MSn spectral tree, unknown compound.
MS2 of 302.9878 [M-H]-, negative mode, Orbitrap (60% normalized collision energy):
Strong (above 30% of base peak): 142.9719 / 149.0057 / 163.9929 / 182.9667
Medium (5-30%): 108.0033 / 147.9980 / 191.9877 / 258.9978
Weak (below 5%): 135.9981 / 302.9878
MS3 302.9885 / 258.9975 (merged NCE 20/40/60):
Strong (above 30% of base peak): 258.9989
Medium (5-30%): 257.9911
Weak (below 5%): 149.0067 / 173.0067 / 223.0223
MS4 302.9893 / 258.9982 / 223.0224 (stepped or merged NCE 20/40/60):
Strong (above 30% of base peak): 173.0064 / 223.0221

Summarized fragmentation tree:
C15H8ClO3S-, minus CO2 gives C14H8ClOS-, minus ClH gives C14H7OS-
Formula	C15H9ClO3S
Smiles	O=c1oc2ccccc2c(O)c1Sc1ccc(Cl)cc1
Name	3-[(4-chlorophenyl)sulfanyl]-4-hydroxy-2H-chromen-2-one
